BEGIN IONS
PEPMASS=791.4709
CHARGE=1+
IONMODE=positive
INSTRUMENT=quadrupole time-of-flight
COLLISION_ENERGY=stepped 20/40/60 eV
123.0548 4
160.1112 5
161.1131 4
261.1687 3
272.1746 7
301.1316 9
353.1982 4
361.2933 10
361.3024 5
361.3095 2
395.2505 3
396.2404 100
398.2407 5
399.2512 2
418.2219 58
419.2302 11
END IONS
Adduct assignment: [2M+H]+. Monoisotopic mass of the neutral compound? 395.2321. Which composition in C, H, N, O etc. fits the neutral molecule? C22H29N5O2. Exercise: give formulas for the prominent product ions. 396.2404 C22H30N5O2+, 353.1982 C20H25N4O2+, 272.1746 C16H22N3O+, 160.1112 C11H14N+, 123.0548 C6H7N2O+. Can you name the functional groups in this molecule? amide, lactam, tertiary amine, benzene ring, piperazine, pyrazole. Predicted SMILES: CCn1cc(C(=O)N2CCN(C3CCCN(Cc4ccccc4)C3=O)CC2)cn1.
